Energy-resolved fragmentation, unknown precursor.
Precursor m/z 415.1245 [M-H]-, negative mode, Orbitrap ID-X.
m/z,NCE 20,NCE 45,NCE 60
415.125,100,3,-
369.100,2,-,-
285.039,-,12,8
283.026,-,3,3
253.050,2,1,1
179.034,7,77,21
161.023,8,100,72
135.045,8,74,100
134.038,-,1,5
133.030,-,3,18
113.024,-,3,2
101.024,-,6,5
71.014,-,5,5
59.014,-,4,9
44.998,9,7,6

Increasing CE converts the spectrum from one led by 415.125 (C18H23O11-) to one led by 135.045 (C8H7O2-).
1. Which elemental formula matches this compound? C18H24O11
2. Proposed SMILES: O=C(C=Cc1ccc(O)c(O)c1)OCC(O)COC1OC(CO)C(O)C(O)C1O
3. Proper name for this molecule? Regaloside C
4. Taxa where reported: Lilium pardalinum, Lilium martagon, among others
